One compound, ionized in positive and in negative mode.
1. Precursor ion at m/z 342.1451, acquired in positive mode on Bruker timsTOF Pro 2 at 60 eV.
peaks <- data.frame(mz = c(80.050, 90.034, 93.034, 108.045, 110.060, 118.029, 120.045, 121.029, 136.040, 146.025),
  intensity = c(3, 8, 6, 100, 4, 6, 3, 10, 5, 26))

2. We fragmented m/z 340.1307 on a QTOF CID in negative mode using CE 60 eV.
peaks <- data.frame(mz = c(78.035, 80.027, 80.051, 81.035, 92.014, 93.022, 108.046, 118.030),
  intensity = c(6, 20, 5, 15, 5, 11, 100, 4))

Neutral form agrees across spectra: 341.1378 from 342.1451 as [M+H]+, 341.1380 from 340.1307 as [M-H]-.
Formula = C18H19N3O4
Fragments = from the [M+H]+ precursor, 146.025 C8H4NO2+, 121.029 C7H5O2+, 108.045 C6H6NO+, 93.034 C6H5O+, 90.034 C6H4N+
Smiles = Cn1c(C(=O)Nc2ccc(C(=O)N3CCOCC3)cc2)cccc1=O
Name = 1-methyl-N-[4-(morpholine-4-carbonyl)phenyl]-6-oxo-1,6-dihydropyridine-2-carboxamide
